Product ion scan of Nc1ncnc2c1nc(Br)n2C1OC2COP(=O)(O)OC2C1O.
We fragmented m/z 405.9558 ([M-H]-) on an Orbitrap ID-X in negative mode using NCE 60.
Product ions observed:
<mz>78.9185 78.9586 96.9693 105.0203 184.9463 211.9573</mz>
<intensity>7 89 5 14 3 100</intensity>
<assignment>"Br-" "O3P-" "H2O4P-" "" "" "C5H3BrN5-"</assignment>
